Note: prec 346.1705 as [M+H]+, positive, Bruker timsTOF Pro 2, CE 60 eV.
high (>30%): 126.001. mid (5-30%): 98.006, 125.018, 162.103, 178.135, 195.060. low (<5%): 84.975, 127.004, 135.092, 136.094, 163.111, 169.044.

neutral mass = 345.1623
formula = C17H23N5OS
rdbe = 9
groups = amide, aniline nitrogen, piperazine, thiazole, pyrimidine
name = 4-methyl-6-[4-(2-methyl-1,3-thiazole-4-carbonyl)piperazin-1-yl]-2-(propan-2-yl)pyrimidine
smiles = Cc1cc(N2CCN(C(=O)c3csc(C)n3)CC2)nc(C(C)C)n1
